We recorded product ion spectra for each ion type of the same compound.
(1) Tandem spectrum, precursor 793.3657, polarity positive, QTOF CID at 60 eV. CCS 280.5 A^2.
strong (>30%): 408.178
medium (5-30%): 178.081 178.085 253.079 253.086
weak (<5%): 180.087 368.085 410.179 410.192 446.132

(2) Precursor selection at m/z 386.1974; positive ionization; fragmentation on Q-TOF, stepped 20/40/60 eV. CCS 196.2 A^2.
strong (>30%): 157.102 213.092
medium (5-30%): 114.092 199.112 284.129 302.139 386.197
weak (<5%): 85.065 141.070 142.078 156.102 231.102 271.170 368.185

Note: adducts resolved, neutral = 385.1882 from 793.3657 as [2M+Na]+, 385.1901 from 386.1974 as [M+H]+.
1. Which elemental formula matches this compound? C22H27NO5
2. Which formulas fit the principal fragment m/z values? from the [M+H]+ precursor, 302.139 C17H20NO4+, 284.129 C17H18NO3+, 213.092 C14H13O2+, 157.102 C12H13+, 114.092 C6H12NO+
3. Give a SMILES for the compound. CC(C)c1cccc(-c2ccc(C(=O)N(CCC(=O)O)C3CCOCC3)o2)c1
